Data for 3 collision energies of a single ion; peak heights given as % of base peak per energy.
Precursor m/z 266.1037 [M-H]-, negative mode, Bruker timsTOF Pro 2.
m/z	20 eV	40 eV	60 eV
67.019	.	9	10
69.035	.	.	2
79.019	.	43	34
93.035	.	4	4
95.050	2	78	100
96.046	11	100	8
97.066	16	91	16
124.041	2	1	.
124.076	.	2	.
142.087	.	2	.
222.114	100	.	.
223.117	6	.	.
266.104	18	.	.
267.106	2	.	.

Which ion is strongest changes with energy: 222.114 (C12H16NO3-) at the low end, 95.050 (C6H7O-) at the high end.
- What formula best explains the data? C13H17NO5
- Resolved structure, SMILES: O=C(O)c1occc1CNC(=O)C1(O)CCCCC1
